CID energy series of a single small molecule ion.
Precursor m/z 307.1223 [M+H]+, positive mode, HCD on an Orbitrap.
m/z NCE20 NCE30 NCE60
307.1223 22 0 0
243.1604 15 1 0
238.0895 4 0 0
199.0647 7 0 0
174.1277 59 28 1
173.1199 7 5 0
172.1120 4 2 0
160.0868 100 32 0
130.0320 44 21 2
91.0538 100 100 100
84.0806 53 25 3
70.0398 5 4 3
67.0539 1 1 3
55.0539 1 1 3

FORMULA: C14H18N4O2S
SMILES: O=S(=O)(Cc1ccccc1)N1CCC(n2ccnn2)CC1
